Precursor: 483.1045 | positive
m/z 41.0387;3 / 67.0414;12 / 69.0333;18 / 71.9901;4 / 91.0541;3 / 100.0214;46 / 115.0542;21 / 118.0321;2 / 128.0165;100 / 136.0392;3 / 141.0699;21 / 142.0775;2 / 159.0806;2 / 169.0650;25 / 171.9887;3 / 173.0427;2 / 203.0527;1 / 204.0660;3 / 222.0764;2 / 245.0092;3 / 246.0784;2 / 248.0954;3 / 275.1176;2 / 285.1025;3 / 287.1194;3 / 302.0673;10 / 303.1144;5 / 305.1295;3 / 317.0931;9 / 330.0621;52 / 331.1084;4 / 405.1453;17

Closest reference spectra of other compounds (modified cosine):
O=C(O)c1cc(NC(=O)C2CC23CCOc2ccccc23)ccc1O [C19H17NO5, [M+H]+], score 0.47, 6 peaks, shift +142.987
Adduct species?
[M+H]+
Monoisotopic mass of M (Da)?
482.0970
Formulas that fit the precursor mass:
C24H22N2O5S2 (+0.4 ppm), C16H32ClO8PS2 (+1.6 ppm), C19H29Cl2N2O4PS (+2.0 ppm), C20H26F3O4PS2 (+2.1 ppm), C26H24Cl2N2OS (-2.9 ppm); 237 CHNOPSFCl formulas within 5 ppm
Elemental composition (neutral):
C24H22N2O5S2
Precursor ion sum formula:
C24H23N2O5S2+
Main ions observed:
330.0621 C17H16NO2S2+, 169.0650 C12H9O+, 128.0165 C5H6NOS+, 115.0542 C9H7+, 100.0214 C4H6NS+
Key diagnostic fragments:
91.0541 = benzyl/tropylium
Report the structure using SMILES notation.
CC(=Cc1ccccc1)C=C1SC(=S)N(CCCC(=O)Nc2ccc(C(=O)O)c(O)c2)C1=O
MS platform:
Orbitrap ID-X, MSn scans merged into one pseudo-MS2
Which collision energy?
NCE 15/20/40/60 merged
